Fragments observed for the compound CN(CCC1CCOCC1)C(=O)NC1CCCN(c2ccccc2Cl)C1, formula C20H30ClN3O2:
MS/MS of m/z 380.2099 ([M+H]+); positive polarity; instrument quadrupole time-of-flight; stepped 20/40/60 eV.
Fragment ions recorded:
m/z, Intensity
113.0973, 0.067
138.0115, 0.088
140.0271, 0.041
144.1388, 0.027
152.0271, 0.025
166.0427, 0.082
194.0740, 0.585
237.0800, 1.000
253.1922, 0.031
380.2106, 0.487
Collision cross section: 192.2
